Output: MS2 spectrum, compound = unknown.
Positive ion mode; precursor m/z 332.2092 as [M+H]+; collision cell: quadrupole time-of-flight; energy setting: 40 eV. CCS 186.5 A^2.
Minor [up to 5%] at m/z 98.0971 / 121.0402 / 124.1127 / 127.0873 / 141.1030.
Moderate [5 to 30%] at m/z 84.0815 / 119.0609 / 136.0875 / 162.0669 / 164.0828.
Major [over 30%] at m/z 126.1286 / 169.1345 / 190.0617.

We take [M+H]+, so the intact neutral weighs 332.2092 - 1.0073 = 331.2019 Da.
Entry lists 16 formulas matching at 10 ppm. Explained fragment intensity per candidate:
C14H26FN5O3 -0.1 ppm, 65%
C17H25N5O2 +3.3 ppm, 100%
C12H26ClN9 +5.9 ppm, 97%
C12H23F2N9 -7.6 ppm, 87%
Looks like C17H25N5O2 is the answer: fragments fit, +3.3 ppm, RDBE 8.
Main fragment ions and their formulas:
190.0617 C9H8N3O2+, loss of C8H18N2
169.1345 C9H17N2O+, loss of C8H9N3O
164.0828 C8H10N3O+, loss of C9H16N2O
162.0669 C8H8N3O+, loss of C9H18N2O
126.1286 C8H16N+, loss of C9H10N4O2
119.0609 C7H7N2+, loss of C10H19N3O2
84.0815 C5H10N+, loss of C12H16N4O2; tetrahydropyridinium (piperidine type)
Here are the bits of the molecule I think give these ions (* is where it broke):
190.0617 *C(=O)Nc1cc(-c2ccco2)nn1C
169.1345 *C(=O)NC1CCN(CCC)CC1
164.0828 *Nc1cc(-c2ccco2)nn1C
162.0669 *Nc1cc(-c2ccco2)nn1C
The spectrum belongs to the C17H25N5O2 compound CCCN1CCC(NC(=O)Nc2cc(-c3ccco3)nn2C)CC1.
